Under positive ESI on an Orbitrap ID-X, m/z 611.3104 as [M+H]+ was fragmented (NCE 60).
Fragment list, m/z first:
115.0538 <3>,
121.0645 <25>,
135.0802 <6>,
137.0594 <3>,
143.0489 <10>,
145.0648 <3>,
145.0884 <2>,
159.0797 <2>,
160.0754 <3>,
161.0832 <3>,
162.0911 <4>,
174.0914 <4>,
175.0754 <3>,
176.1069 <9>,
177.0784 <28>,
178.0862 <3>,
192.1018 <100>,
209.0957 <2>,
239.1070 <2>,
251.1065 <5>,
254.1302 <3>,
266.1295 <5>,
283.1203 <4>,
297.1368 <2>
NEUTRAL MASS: 610.3043
PRECURSOR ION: C37H43N2O6+
FRAGMENTS: 192.1018 C11H14NO2+, 177.0784 C10H11NO2+, 121.0645 C8H9O+
DIAGNOSTIC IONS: 121.0645 = methoxybenzyl
FORMULA: C37H42N2O6
RDBE: 18
GROUPS: phenol, methoxy, tertiary amine, benzene ring
SMILES: COc1ccc(CC2c3cc(Oc4cc(CC5c6cc(O)c(OC)cc6CCN5C)ccc4O)c(OC)cc3CCN2C)cc1
NAME: Isoliensinine
REPORTED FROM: Nelumbo nucifera
